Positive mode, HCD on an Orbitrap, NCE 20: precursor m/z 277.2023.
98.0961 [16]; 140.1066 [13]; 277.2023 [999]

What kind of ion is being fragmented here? [M+H]+. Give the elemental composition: C15H24N4O. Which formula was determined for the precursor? C15H25N4O+. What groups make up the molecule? amide, piperidine, pyrimidine. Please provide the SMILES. c1(C)cc(NCC2CCN(C(C)=O)CC2)nc(CC)n1.
